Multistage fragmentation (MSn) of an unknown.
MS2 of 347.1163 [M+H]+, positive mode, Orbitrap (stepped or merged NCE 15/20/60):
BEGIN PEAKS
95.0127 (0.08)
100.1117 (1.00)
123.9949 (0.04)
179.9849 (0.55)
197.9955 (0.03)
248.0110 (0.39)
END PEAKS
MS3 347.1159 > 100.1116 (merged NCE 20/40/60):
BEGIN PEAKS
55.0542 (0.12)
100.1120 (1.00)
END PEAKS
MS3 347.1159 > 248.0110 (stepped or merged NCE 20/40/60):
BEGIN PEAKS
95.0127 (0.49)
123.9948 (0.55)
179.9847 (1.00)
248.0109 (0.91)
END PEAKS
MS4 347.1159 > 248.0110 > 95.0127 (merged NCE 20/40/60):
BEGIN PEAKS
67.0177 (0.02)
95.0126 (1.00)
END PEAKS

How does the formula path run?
C18H20ClN2O3+ -(C12H6ClNO3)-> C6H14N+
C18H20ClN2O3+ -(C6H13N)-> C12H7ClNO3+ -(C7H4ClNO)-> C5H3O2+
1. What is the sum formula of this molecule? C18H19ClN2O3
2. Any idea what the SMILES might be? CC1CCN(C(=O)c2cc(Cl)ccc2NC(=O)c2ccco2)CC1
3. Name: N-{4-chloro-2-[(4-methyl-1-piperidinyl)carbonyl]phenyl}-2-furamide
